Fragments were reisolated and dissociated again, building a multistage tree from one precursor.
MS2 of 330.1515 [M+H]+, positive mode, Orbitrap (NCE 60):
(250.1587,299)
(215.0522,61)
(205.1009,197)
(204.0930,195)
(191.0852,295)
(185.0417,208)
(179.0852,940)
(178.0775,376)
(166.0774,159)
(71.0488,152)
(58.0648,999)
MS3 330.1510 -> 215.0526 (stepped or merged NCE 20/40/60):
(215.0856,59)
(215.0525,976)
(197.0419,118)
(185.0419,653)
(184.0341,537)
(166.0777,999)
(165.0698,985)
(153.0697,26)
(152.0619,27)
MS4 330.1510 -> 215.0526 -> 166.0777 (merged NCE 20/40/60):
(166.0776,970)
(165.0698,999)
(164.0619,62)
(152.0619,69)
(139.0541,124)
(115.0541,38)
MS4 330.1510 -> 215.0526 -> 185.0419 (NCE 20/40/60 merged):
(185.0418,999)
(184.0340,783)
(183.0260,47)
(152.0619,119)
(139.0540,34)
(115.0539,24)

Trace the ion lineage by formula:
C19H24NO2S+ -(C6H13NO)-> C13H11OS+ -(HOS)-> C13H10+
C19H24NO2S+ -(C6H13NO)-> C13H11OS+ -(CH2O)-> C12H9S+
What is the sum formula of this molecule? C19H23NO2S. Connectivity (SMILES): CN(C)CCCC1c2ccccc2-c2ccccc2CS1(=O)=O.
